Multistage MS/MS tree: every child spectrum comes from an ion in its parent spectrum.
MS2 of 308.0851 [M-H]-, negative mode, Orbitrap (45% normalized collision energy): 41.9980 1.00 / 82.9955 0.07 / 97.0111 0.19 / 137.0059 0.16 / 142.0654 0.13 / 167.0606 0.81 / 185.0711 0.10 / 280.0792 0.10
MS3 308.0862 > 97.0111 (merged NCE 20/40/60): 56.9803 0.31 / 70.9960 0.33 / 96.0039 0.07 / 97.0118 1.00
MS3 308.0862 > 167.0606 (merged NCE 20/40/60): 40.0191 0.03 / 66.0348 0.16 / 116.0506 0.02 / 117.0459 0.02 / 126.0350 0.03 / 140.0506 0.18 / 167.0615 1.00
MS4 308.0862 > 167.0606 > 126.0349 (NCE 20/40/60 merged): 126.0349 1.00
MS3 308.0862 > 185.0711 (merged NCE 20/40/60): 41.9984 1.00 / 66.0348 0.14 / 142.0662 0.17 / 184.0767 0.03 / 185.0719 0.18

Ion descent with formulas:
C17H14N3OS- -(C12H9N3O)-> C5H5S-
C17H14N3OS- -(C6H7NOS)-> C11H7N2- -(C2H3N)-> C9H4N-
C17H14N3OS- -(C6H5NS)-> C11H9N2O-
Q: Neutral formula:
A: C17H15N3OS
Q: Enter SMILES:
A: Cc1ccsc1C=NNC(=O)c1ccc(-n2cccc2)cc1
